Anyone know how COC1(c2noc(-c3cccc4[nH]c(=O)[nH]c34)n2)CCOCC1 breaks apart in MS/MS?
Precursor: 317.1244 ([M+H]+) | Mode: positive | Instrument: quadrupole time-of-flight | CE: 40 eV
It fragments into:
major: 161.0352 85.0652 [C5H9O+] | moderate: 255.0918 [C13H11N4O2+] 240.0674 213.0881 212.0879 147.0809 133.0413 [C7H5N2O+] 133.0372 132.0564 125.0714 [C6H9N2O+] 115.0759 [C6H11O2+] 107.0487 105.0461 [C6H5N2+] 91.0545 | minor: 119.0869
Ion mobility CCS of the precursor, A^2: 171.6
